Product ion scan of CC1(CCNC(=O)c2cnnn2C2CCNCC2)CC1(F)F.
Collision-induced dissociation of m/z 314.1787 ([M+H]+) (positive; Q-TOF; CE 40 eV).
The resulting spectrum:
82.066 8
84.081 100
94.066 3
96.020 5
96.081 3
100.056 2
123.057 6
123.093 3
125.046 2
151.087 5
Collision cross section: 174.2
